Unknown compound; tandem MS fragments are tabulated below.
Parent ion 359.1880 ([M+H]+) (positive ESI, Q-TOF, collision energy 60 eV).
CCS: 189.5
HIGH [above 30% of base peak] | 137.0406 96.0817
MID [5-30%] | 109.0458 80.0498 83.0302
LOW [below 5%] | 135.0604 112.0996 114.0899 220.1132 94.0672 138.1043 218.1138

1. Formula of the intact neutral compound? C19H23FN4O2
2. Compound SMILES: Cc1ccc(F)c(C(=O)NC2CCCN(Cc3noc(C4CC4)n3)C2)c1
